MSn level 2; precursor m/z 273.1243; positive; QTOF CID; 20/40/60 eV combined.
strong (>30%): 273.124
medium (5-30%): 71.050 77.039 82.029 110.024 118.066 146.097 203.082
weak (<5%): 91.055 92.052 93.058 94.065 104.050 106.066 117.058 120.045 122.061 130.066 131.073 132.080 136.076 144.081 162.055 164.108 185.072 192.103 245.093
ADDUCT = [M+H]+
FORMULA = C15H16N2O3
NAME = 3-methyl-N-(oxolan-3-yl)-N-phenyl-1,2-oxazole-5-carboxamide
SMILES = C(=O)(c1cc(C)no1)N(c1ccccc1)C1CCOC1
